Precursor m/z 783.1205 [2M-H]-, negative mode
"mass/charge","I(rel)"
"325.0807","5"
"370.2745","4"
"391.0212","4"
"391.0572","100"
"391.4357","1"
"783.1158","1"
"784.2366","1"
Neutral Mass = 392.0654
Formula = C15H15F3N2O5S
Fragments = 325.0807 C15H12F3N2O3-
Groups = amide; sulfone; phenol; benzene ring; trifluoromethyl
Name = 2-[3-hydroxy-5-(trifluoromethyl)benzoyl]-5,5-dioxo-5lambda6-thia-2-azaspiro[3.4]octane-8-carboxamide
Smiles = NC(=O)C1CCS(=O)(=O)C12CN(C(=O)c1cc(O)cc(C(F)(F)F)c1)C2
Instrument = Bruker timsTOF Pro 2
Collision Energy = 20 eV
Ccs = 272.6
